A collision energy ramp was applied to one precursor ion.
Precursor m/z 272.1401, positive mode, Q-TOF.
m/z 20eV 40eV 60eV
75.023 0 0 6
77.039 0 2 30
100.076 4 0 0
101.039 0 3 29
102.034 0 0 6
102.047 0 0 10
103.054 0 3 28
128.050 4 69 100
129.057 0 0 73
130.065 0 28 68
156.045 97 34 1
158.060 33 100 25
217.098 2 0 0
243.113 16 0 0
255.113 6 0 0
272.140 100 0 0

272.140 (C15H18N3O2+) is most intense at low collision energy but is overtaken by 128.050 (C9H6N+) at high collision energy.
1. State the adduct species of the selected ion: [M+H]+
2. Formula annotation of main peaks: 243.113 C14H15N2O2+, 158.060 C10H8NO+, 156.045 C10H6NO+, 130.065 C9H8N+, 129.057 C9H7N+, 128.050 C9H6N+, 77.039 C6H5+
3. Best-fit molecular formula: C15H17N3O2
4. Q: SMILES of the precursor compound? NCC1CN(C(=O)c2cccc3ncccc23)CCO1
